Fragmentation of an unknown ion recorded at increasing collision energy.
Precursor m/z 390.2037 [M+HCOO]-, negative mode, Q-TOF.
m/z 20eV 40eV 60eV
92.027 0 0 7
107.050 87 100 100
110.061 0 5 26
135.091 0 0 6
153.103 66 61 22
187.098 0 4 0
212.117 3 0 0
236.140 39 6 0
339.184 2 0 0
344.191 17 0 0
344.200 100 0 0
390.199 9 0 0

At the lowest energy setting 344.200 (C19H26N3O3-) is the base peak; at the highest, 107.050 (C7H7O-) is.
fragments	344.200 C19H26N3O3-; 236.140 C12H18N3O2-; 153.103 C8H13N2O-; 110.061 C6H8NO-; 107.050 C7H7O-
formula	C19H27N3O3
smiles	Cc1cccc(OCC(C)NC(=O)N2CC3CCCC3(C(N)=O)C2)c1
